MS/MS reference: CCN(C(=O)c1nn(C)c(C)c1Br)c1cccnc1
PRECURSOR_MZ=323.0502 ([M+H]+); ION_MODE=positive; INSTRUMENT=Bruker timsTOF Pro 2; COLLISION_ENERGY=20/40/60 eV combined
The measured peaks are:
mz,intensity,formula
120.056,283,
121.063,171,
199.982,999,C6H7BrN3+
200.966,514,C6H6BrN2O+
228.013,447,C8H11BrN3+
323.050,564,C13H16BrN4O+
Ion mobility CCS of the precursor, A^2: 168.8
